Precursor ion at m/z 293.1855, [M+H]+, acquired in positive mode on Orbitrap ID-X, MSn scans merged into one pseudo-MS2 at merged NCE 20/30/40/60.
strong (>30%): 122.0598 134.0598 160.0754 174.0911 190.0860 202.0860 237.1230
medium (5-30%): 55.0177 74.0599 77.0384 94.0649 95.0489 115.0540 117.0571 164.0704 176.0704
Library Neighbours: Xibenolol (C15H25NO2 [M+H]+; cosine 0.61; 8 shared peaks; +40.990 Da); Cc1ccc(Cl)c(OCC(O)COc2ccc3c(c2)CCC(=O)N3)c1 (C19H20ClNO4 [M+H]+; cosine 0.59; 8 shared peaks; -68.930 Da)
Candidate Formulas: C11H25ClN6O (+1.3 ppm), C16H24N2O3 (-1.6 ppm), C9H24N8OS (-4.0 ppm), C16H27ClF2 (+4.4 ppm); 7 CHNOPSFCl formulas within 5 ppm
Formula: C16H24N2O3
Fragments: 202.0860 C12H12NO2+; 174.0911 C11H12NO+; 122.0598 C7H8NO+
Rdbe: 6
Name: Carteolol
Smiles: CC(C)(C)NCC(O)COc1cccc2c1CCC(=O)N2
